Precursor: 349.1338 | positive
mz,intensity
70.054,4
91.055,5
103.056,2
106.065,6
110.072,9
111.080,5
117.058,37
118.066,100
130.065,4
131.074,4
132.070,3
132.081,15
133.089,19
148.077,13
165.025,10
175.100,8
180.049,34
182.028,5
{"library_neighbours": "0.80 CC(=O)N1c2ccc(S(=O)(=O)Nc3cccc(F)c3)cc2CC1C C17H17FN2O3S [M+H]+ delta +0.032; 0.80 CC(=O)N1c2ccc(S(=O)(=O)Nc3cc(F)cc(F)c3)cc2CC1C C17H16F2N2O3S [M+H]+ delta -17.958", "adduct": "[M+H]+", "formula": "C16H20N4O3S", "diagnostic_ions": "91.055 = benzyl/tropylium", "smiles": "CC(=O)N1c2ccc(S(=O)(=O)Nc3c(C)n[nH]c3C)cc2CC1C", "instrument": "Bruker timsTOF Pro 2", "collision_energy": "60 eV", "ccs": "189.0"}
